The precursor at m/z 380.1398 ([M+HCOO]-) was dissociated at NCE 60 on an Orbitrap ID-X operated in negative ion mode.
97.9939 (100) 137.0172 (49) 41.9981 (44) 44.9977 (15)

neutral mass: 335.1416
candidate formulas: C15H21N5O2S (0.0 ppm), C15H27ClNO3P (-0.3 ppm), C10H24F3N5S2 (-2.8 ppm); 24 CHNOPSFCl formulas within 5 ppm
formula: C15H21N5O2S
precursor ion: C16H22N5O4S-
fragments: 137.0172 C6H5N2S-; 41.9981 CNO-
diagnostic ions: 41.9981 = cyanate
groups: amide, tertiary amine, piperidine, imidazole, thiazole
smiles: CNC(=O)CN1CCC(NC(=O)c2sc3nccn3c2C)CC1
